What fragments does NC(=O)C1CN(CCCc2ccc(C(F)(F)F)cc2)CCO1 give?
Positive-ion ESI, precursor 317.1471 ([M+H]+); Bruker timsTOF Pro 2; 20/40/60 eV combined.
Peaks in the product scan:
70.065 0.039
86.060 0.063
100.076 0.314
109.045 0.142
159.042 0.670
167.067 0.035
272.126 0.375
317.148 1.000
